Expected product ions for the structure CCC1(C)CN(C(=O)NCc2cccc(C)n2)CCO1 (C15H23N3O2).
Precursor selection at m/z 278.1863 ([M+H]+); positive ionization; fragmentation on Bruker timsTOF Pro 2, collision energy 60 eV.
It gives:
106.0655 <100> [C7H8N+]  79.0543 <59> [C6H7+]  77.0385 <58> [C6H5+]  70.0288 <9> [C3H4NO+]  89.0385 <3> [C7H5+]
